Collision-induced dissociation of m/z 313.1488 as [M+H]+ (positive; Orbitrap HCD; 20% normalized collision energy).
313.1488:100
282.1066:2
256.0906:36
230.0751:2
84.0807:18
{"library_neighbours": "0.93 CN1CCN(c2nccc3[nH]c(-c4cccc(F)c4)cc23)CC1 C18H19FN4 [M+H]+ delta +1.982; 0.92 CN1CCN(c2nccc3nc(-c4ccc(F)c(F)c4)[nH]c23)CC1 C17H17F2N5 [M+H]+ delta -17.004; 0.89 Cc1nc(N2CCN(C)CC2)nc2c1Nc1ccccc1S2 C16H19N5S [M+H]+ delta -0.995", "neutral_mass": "312.1409", "formula": "C17H20N4S", "fragments": "256.0906 C14H14N3S+; 84.0807 C5H10N+", "class": "Organoheterocyclic compounds > Benzodiazepines", "smiles": "Cc1cc2c(s1)Nc1ccccc1N=C2N1CCN(C)CC1", "name": "olanzapine"}
